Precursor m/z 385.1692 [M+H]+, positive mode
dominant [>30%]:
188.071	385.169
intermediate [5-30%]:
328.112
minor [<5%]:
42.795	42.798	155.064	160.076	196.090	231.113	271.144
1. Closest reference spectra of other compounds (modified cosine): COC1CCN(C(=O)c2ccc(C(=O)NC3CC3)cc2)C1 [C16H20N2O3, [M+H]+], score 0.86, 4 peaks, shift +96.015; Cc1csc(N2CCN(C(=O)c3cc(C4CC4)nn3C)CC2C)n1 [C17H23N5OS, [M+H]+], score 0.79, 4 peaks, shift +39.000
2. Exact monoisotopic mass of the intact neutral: 384.1620
3. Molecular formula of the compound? C20H24N4O2S
4. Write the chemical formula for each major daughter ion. 328.112 C17H18N3O2S+; 188.071 C11H10NO2+
5. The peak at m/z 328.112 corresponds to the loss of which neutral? C3H7N
6. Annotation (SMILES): O=C(c1ccc(C(=O)NC2CC2)cc1)N1CCN(c2nc(C)cs2)C(C)C1
7. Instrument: Orbitrap ID-X
8. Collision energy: NCE 20%
